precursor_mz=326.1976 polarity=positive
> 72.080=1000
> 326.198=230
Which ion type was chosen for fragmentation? [M+H]+
Mass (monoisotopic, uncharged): 325.1903
Which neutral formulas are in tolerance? C18H23N5O (+0.2 ppm), C18H31NS2 (+1.6 ppm), C17H27NO5 (+4.3 ppm), C15H29F2NO2S (+5.0 ppm); 11 CHNOPSFCl formulas within 5 ppm
Formula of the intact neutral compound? C18H23N5O
What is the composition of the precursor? C18H24N5O+
Assigned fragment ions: 72.080 C4H10N+
What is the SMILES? CN(C)CCn1cnc2cc(NC(=O)CCn3cccc3)ccc21
Name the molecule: N-{1-[2-(dimethylamino)ethyl]-1H-benzimidazol-5-yl}-3-(1H-pyrrol-1-yl)propanamide
Instrument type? Orbitrap ID-X
CE: NCE 20
